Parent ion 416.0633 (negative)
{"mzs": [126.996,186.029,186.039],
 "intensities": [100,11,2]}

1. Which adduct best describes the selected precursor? [M+HCOO]-
2. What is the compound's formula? C16H13ClF3N3O2
3. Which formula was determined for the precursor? C17H14ClF3N3O4-
4. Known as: 1-(4-chlorophenoxy)-3-[3-(trifluoromethyl)-1H-pyrazolo[4,3-c]pyridin-1-yl]propan-2-ol
5. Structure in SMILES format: c1cncc2c(C(F)(F)F)nn(CC(O)COc3ccc(Cl)cc3)c12
6. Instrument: Bruker timsTOF Pro 2
7. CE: 60 eV
8. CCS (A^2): 188.0
